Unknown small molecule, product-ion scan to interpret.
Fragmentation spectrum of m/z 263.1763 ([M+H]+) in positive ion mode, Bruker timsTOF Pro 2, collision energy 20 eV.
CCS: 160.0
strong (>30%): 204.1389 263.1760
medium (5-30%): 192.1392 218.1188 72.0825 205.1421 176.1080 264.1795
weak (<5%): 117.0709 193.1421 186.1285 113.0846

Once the [M+H]+ adduct is accounted for, M = 263.1763 - 1.0073 = 262.1690 Da.
Q: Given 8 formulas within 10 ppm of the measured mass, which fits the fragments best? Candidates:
C15H22N2O2 +3.4 ppm, 91%
C10H23ClN6 +6.7 ppm, 87%
C8H19FN8O +9.3 ppm, 91%
Fragment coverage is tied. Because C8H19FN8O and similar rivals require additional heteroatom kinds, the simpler C15H22N2O2 is chosen (+3.4 ppm; RDBE 6).
Fragment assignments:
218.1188 C13H16NO2+, loss of dimethylamine or ethylamine (C2H7N)
204.1389 C13H18NO+, loss of C2H5NO
192.1392 C12H18NO+, loss of C3H5NO
176.1080 C11H14NO+, loss of morpholine (C4H9NO)
72.0825 C4H10N+, loss of C11H13NO2
Substructures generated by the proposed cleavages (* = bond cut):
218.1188 *CCOC(CNC(C)=O)C(*)c1ccccc1
204.1389 *CC1OCCN(CC)C1c1ccccc1
192.1392 *C1OCCN(CC)C1c1ccccc1
72.0825 *CCN(*)CC
Output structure CCN1CCOC(CNC(C)=O)C1c1ccccc1, formula C15H22N2O2.
